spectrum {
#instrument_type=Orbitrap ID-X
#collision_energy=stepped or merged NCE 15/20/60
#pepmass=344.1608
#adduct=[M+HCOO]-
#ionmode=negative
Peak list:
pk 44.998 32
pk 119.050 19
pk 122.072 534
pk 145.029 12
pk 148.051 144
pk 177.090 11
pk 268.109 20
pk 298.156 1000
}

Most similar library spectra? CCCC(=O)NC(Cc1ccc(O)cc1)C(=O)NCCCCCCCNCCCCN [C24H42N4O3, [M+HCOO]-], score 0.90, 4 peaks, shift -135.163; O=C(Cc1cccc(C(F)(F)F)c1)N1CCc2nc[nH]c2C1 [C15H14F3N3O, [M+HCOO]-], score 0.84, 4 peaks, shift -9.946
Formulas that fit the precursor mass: C12H22ClN7 (+0.3 ppm), C9H25N5O4S (-0.4 ppm), C14H25ClF3N (-0.6 ppm), C17H21N3O2 (-2.6 ppm), C9H23ClFN7O (-3.6 ppm); 11 CHNOPSFCl formulas within 5 ppm
Assigned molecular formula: C17H21N3O2
Determine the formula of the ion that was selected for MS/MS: C18H22N3O4-
What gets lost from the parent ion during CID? CH2O2 (formic acid from the adduct) to 298.156
What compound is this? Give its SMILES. N(C(=O)C(C)Cc1ccc(OC)cc1)c1cc(C2CC2)[nH]n1
